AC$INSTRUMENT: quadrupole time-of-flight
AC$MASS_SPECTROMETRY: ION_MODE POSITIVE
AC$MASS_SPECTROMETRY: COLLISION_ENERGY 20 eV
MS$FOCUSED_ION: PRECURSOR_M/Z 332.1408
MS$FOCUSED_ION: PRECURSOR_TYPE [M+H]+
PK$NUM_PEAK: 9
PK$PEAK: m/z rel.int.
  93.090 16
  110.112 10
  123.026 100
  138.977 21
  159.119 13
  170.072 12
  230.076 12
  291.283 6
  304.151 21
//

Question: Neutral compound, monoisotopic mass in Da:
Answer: 331.1332
Question: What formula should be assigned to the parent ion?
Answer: C17H19FN3O3+
Question: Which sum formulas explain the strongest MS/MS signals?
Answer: 123.026 C7H4FO+
Question: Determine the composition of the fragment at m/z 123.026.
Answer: C7H4FO+
Question: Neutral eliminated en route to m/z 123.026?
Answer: C10H15N3O2
Question: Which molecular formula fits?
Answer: C17H18FN3O3
Question: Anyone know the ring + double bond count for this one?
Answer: 10
Question: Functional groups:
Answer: amide; benzene ring; morpholine; aryl fluoride
Question: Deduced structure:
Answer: CC1OCCN(C(=O)c2ccc(F)cc2)C1c1nc(C2CC2)no1
Question: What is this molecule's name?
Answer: (2R,3S)-3-(3-cyclopropyl-1,2,4-oxadiazol-5-yl)-4-(4-fluorobenzoyl)-2-methylmorpholine
